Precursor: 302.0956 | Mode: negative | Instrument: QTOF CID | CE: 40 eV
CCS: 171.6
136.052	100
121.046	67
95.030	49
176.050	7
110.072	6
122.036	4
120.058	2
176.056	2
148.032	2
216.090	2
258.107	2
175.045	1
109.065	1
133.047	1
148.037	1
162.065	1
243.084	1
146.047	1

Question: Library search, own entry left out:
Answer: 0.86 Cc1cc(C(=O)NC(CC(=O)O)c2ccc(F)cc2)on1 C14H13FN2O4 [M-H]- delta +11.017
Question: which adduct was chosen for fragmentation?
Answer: [M-H]-
Question: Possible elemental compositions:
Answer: C16H18NO3P (+1.5 ppm), C15H14FN3O3 (+3.2 ppm), C13H16F3N3S (+3.9 ppm), C11H18F4NO2P (+5.8 ppm), C13H22NO3PS (-9.6 ppm); 47 CHNOPSFCl formulas within 10 ppm
Question: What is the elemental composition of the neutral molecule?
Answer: C15H14FN3O3
Question: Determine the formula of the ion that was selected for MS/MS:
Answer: C15H13FN3O3-
Question: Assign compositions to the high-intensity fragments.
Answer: 136.052 C6H6N3O-; 122.036 C5H4N3O-; 121.046 C8H6F-; 110.072 C5H8N3-; 95.030 C6H4F-
Question: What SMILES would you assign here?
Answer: Cc1n[nH]c(C)c1NC(=O)C1Cc2ccc(F)cc2C(=O)O1
Question: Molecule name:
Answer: N-(3,5-dimethyl-1H-pyrazol-4-yl)-7-fluoro-1-oxo-3,4-dihydro-1H-2-benzopyran-3-carboxamide
